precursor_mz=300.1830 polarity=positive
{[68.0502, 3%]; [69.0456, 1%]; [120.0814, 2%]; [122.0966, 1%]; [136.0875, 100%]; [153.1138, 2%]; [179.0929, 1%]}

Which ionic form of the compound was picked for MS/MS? [M+H]+
Formulas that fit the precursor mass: C16H21N5O (+3.7 ppm), C10H23F2N5O3 (-3.9 ppm), C8H25N7O3S (+5.9 ppm), C15H25NO5 (+8.2 ppm), C13H27F2NO2S (+8.9 ppm); 15 CHNOPSFCl formulas within 10 ppm
Identify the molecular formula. C16H21N5O
Which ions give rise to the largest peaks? 136.0875 C7H10N3+
What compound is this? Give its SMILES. CCc1ccc(NC(=O)NC2CCCn3nc(C)nc32)cc1
Instrument: Bruker timsTOF Pro 2
Energy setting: 40 eV
